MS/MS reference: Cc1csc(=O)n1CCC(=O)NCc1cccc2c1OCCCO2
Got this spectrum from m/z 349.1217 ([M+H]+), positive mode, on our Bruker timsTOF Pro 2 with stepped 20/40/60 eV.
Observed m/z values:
+++ > 30 %:
163.076 [C10H11O2+]
++ 5–30 %:
77.039 [C6H5+], 79.054 [C6H7+], 107.049 [C7H7O+], 116.017 [C4H6NOS+], 135.044 [C8H7O2+], 170.027 [C7H8NO2S+], 332.095 [C17H18NO4S+], 349.122 [C17H21N2O4S+]
+ ≤ 5 %:
91.054 [C7H7+], 105.034 [C7H5O+], 115.054 [C9H7+], 117.070 [C9H9+], 123.044 [C7H7O2+]
CCS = 183.3
